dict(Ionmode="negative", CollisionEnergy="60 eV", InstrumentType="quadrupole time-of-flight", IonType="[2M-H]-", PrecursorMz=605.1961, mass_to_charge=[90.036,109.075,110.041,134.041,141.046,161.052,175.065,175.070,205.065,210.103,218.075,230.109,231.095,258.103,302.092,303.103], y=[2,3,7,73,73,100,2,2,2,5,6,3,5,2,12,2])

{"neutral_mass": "303.1019", "formula": "C15H14FN3O3", "fragments": "230.109 C13H13FN3-, 210.103 C13H12N3-, 161.052 C9H6FN2-, 141.046 C9H5N2-", "rdbe": "10", "groups": "carboxylic acid; amide; benzene ring; pyrazole; aryl fluoride", "smiles": "O=C(O)CN(C(=O)c1ccn(-c2ccccc2F)n1)C1CC1"}
